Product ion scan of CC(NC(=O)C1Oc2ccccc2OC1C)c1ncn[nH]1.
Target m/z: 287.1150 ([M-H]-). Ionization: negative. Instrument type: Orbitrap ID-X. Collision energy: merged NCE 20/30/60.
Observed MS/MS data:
41.9982 (rel. int. 118) <CNO->, 68.0249 (rel. int. 120) <C2H2N3->, 92.0502 (rel. int. 60) <C6H6N->, 94.0407 (rel. int. 515) <C4H4N3->, 108.0214 (rel. int. 986), 109.0291 (rel. int. 293) <C6H5O2->, 111.0674 (rel. int. 1000) <C4H7N4->, 117.0455 (rel. int. 51), 118.0300 (rel. int. 67) <C7H4NO->, 149.0605 (rel. int. 185) <C9H9O2->, 164.0719 (rel. int. 59) <C9H10NO2->, 175.0401 (rel. int. 455) <C10H7O3->, 177.0791 (rel. int. 70), 179.0939 (rel. int. 473) <C8H11N4O->, 192.0667 (rel. int. 799) <C10H10NO3->, 287.1155 (rel. int. 673) <C14H15N4O3->
